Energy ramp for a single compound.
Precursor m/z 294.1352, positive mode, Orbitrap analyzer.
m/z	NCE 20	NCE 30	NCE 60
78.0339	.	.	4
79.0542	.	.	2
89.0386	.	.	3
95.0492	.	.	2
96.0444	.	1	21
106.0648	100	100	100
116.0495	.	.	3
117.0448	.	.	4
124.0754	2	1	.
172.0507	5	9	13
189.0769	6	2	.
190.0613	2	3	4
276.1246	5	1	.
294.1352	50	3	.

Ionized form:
[M+H]+
What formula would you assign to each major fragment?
172.0507 C9H6N3O+, 106.0648 C7H8N+
Neutral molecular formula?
C16H15N5O
Canonical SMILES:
CC(NC(=O)c1cnn(-c2ccccc2)n1)c1ccccn1
